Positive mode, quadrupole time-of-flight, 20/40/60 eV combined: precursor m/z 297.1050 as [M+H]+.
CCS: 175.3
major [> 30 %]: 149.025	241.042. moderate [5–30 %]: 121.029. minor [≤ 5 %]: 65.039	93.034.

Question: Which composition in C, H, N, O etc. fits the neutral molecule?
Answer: C14H14F2N2O3
Question: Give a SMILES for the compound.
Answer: CC(C)(C)OC(=O)c1ccc(-c2nnc(C(F)F)o2)cc1
